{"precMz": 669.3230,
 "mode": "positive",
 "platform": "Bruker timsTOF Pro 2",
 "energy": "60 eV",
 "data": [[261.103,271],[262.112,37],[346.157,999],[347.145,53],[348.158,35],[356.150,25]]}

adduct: [2M+Na]+
neutral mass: 323.1667
formula: C16H25N3O2S
fragments: 261.103 C12H18N2NaOS+
smiles: Cc1ccsc1CN(C)C(=O)C1CCCN1C(=O)NC(C)C
